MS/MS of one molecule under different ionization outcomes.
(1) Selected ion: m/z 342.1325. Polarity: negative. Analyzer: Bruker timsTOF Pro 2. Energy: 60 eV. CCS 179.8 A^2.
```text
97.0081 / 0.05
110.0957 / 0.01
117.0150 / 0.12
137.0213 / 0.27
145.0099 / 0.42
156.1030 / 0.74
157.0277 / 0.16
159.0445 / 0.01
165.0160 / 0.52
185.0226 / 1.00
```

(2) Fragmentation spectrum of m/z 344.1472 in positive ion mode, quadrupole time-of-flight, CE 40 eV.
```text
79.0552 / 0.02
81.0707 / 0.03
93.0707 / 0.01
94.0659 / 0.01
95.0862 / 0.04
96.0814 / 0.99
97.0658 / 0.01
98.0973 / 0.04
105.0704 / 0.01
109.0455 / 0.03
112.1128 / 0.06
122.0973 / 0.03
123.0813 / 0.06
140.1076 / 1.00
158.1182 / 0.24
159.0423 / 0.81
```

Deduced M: 343.1398 from 342.1325 as [M-H]-, 343.1399 from 344.1472 as [M+H]+.
State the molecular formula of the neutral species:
C17H20F3NO3
Exercise: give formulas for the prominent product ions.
from the [M+H]+ precursor, 159.0423 C8H6F3+; 158.1182 C8H16NO2+; 140.1076 C8H14NO+; 112.1128 C7H14N+; 96.0814 C6H10N+
Enter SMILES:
FC(F)(F)c1ccc(CC(=O)N2CCCC(CC(=O)O)CC2)cc1
